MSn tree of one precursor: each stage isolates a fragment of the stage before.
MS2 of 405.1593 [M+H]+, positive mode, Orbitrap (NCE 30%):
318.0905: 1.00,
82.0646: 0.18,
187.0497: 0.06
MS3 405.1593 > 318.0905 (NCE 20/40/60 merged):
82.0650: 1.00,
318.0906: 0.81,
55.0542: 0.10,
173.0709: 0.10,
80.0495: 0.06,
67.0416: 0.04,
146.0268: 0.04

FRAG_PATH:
C19H25N4O4S+ -(C4H9NO)-> C15H16N3O3S+
Provide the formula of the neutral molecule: C19H24N4O4S
Which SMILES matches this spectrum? O=c1ccc(-c2ccccc2)nn1C1CCN(S(=O)(=O)N2CCOCC2)CC1
